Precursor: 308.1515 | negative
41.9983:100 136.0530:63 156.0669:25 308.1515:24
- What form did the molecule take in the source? [M-H]-
- Best-fit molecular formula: C16H23NO5
- Any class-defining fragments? 41.9983 = cyanate
- Structural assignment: COc1ccc(CC(=O)NCC2(O)CCOCC2)cc1OC
- Instrument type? Orbitrap ID-X
- Collision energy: NCE 30
